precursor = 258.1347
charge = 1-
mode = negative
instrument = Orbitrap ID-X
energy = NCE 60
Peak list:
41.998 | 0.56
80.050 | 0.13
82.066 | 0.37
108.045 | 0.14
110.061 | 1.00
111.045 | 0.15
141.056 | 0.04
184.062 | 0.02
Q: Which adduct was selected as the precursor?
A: [M-H]-
Q: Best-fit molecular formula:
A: C12H21NO5
Q: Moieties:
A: carboxylic acid, carbamate
Q: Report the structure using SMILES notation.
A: CC(C)(C)OC(=O)NC(C(=O)O)C1CCOCC1
